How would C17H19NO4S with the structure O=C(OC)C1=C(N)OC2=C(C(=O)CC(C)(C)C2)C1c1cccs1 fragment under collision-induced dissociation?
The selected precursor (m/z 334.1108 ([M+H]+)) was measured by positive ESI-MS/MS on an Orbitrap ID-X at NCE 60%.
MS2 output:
68.0130 / 30 <C3H2NO+>, 83.0490 / 12 <C5H7O+>, 91.0541 / 30 <C7H7+>, 100.0392 / 20 <C4H6NO2+>, 110.9899 / 23, 123.0263 / 6 <C7H7S+>, 134.0229 / 6, 135.0262 / 44 <C8H7S+>, 137.0055 / 17 <C7H5OS+>, 151.0212 / 19 <C8H7OS+>, 161.0055 / 10 <C9H5OS+>, 162.0186 / 5 <C8H4NO3+>, 179.0161 / 100 <C9H7O2S+>, 218.0814 / 15 <C12H12NO3+>, 231.0838 / 3 <C14H15OS+>, 235.0789 / 19 <C13H15O2S+>
